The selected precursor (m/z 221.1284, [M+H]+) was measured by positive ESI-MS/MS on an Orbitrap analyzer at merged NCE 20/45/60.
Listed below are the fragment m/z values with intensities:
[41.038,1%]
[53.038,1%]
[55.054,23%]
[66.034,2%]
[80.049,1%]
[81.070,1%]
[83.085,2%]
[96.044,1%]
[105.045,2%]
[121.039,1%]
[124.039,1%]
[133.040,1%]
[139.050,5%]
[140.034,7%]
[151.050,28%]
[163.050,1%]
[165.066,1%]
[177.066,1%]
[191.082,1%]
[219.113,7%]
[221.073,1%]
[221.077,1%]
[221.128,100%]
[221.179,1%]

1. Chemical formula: C12H16N2O2
2. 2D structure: CC1CCCN(c2cc(C(=O)O)ccn2)C1
